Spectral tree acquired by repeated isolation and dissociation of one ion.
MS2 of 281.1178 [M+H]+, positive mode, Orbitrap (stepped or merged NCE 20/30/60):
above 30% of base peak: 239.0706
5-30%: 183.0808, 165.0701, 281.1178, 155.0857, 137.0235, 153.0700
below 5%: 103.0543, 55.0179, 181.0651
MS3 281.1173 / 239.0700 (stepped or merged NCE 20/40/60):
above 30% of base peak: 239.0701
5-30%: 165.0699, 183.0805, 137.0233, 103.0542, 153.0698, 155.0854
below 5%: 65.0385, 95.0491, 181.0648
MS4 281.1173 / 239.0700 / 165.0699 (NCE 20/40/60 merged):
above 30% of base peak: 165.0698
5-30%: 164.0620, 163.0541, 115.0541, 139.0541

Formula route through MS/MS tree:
C18H17O3+, minus C3H6 gives C15H11O3+
Question: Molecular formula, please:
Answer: C18H16O3
Question: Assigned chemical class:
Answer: Isoflavonoids / Isoflav-2-enes
Question: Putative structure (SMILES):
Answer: CC(C)Oc1ccc2c(=O)c(-c3ccccc3)coc2c1
Question: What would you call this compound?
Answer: ipriflavone
